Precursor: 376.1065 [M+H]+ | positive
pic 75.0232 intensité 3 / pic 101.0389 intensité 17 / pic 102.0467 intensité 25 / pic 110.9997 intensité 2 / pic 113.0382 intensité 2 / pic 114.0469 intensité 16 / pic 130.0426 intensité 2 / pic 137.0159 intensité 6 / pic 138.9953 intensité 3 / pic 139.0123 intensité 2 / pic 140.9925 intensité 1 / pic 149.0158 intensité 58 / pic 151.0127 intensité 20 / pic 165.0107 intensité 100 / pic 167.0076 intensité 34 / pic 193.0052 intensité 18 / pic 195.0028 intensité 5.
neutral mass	375.0986
candidate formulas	C18H18ClN3O4 (+1.7 ppm), C11H20F2N3O7P (-3.9 ppm), C11H17N7O6S (+8.3 ppm); 125 CHNOPSFCl formulas within 10 ppm
formula	C18H18ClN3O4
smiles	COC1CC(c2nnc(C)o2)N(C(=O)C2=Cc3cc(Cl)ccc3OC2)C1
instrument	Bruker timsTOF Pro 2
collision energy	60 eV
ccs	191.8
